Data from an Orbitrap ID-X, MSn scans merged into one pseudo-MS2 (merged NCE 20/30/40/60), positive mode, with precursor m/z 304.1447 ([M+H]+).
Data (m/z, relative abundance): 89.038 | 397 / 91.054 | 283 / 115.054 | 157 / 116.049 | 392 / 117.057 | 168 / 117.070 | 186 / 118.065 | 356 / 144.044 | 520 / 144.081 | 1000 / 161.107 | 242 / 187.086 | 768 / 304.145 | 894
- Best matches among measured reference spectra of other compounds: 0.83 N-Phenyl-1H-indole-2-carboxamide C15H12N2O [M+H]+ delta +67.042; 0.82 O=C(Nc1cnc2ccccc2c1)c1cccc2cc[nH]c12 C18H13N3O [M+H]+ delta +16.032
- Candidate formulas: C19H17N3O (+0.9 ppm), C11H18F5N3O (+1.4 ppm), C17H22NO2P (-4.6 ppm); 14 CHNOPSFCl formulas within 5 ppm
- What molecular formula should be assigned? C19H17N3O
- Fragment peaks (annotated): 187.086 C11H11N2O+, 144.081 C10H10N+, 144.044 C9H6NO+
- Which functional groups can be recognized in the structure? amide, benzene ring, indole
- Report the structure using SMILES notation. O=C(NN=C1CCCc2ccccc21)c1c[nH]c2ccccc12
